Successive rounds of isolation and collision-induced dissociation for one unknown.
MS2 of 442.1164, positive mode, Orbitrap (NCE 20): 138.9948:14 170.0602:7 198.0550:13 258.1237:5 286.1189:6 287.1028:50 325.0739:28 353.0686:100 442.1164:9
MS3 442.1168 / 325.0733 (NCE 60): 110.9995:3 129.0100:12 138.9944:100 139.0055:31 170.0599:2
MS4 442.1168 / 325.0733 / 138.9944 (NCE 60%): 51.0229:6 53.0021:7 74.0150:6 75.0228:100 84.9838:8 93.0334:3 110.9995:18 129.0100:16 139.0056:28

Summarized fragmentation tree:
C22H21ClN3O5+, minus C4H7NO3 gives C18H14ClN2O2+, minus C11H10N2O gives C7H4ClO+
ADDUCT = [M+H]+
FORMULA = C22H20ClN3O5
SMILES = CC(NC(=O)C(Cc1cc(=O)[nH]c2ccccc12)NC(=O)c1ccc(Cl)cc1)C(=O)O
